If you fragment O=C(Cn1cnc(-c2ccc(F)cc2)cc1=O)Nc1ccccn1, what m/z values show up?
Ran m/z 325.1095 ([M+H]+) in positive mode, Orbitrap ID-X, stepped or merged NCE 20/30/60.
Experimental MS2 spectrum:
m/z (Th) | RelativeIntensity
----- | -----
55.0176 | 63
95.0599 | 71
107.0600 | 5
135.0548 | 9
203.0613 | 5
221.0719 | 21
231.0562 | 100
325.1085 | 11
